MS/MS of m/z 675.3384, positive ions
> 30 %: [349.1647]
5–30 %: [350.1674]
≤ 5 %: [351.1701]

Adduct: [2M+Na]+
Neutral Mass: 326.1743
Formula: C18H22N4O2
Instrument: Bruker timsTOF Pro 2
Collision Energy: 40 eV
Ccs: 272.1
